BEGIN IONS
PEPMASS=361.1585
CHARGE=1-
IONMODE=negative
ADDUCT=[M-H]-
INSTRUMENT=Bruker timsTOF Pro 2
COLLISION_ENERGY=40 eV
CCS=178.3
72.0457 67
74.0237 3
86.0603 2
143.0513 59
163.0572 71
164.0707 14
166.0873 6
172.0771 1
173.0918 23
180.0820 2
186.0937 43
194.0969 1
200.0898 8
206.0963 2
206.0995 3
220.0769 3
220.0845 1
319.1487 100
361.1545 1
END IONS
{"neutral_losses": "C2H2O (ketene) to 319.1487", "formula": "C16H24F2N2O5", "smiles": "CC(=O)N(CC(=O)O)CC1CN(C(=O)C2CCC(F)(F)CC2)CCO1"}
